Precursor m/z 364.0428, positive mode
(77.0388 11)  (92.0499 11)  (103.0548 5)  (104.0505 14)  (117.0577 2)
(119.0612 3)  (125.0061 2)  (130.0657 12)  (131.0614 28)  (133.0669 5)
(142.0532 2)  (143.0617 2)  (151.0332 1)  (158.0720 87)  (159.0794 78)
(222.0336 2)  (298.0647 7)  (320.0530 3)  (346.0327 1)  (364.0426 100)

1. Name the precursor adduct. [M+H]+
2. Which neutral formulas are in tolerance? C15H13N3O4S2 (+2.1 ppm), C11H6F5N7S (+8.2 ppm), C15H10FN3O5S (+8.3 ppm), C20H13NO2S2 (-8.9 ppm), C11H15ClN5O3PS (+9.2 ppm); 140 CHNOPSFCl formulas within 10 ppm
3. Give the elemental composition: C15H13N3O4S2
4. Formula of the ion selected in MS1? C15H14N3O4S2+
5. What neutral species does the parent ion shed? CO2 (carbon dioxide) to 320.0530
6. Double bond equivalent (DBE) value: 11
7. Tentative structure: c1cc(NS(=O)(=O)c2cc(C)c(C(=O)O)s2)nn1-c1ccccc1
8. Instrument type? Bruker timsTOF Pro 2
9. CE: stepped 20/40/60 eV
10. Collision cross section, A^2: 182.6
